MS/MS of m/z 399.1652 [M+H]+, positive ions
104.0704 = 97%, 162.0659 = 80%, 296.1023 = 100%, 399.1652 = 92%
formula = C20H22N4O5
name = Camostat Mesilate
smiles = CN(C)C(=O)COC(=O)Cc1ccc(OC(=O)c2ccc(N=C(N)N)cc2)cc1
instrument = Orbitrap ID-X
collision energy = NCE 20
